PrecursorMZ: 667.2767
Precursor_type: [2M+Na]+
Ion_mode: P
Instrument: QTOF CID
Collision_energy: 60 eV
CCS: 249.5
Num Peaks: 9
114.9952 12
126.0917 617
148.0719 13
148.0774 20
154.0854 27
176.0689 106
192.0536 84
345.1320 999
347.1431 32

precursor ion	C36H36N8NaO4+
formula	C18H18N4O2
rdbe	12
smiles	CCC(c1nc(-c2nccc3ccccc23)no1)N1CCCC1=O
name	1-{1-[3-(isoquinolin-1-yl)-1,2,4-oxadiazol-5-yl]propyl}pyrrolidin-2-one
